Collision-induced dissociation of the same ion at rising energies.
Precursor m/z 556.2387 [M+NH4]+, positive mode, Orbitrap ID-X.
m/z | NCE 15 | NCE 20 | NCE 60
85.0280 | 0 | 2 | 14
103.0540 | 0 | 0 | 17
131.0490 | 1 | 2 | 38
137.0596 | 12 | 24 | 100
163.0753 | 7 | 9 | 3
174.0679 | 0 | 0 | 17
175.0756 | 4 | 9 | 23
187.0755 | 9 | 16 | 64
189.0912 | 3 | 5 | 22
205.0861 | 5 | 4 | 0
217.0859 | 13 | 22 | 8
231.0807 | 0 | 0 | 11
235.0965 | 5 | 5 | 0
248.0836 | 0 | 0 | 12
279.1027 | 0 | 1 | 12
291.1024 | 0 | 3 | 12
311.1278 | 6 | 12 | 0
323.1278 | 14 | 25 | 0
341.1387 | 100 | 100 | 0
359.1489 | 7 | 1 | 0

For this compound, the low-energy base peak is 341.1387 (C20H21O5+) and the high-energy base peak is 137.0596 (C8H9O2+).
Q: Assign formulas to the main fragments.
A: 341.1387 C20H21O5+; 323.1278 C20H19O4+; 311.1278 C19H19O4+; 291.1024 C19H15O3+; 279.1027 C18H15O3+; 217.0859 C13H13O3+; 189.0912 C12H13O2+; 187.0755 C12H11O2+
Q: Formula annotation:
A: C26H34O12
Q: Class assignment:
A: Lignans, neolignans and related compounds / Lignan glycosides
Q: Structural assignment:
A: COc1cc(CC2(O)COC(c3ccc(OC4OC(CO)C(O)C(O)C4O)c(OC)c3)C2CO)ccc1O
Q: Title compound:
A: Olivil 4'-O-beta-D-glucopyranoside
Q: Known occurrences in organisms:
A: Eucommia ulmoides, Cerbera manghas
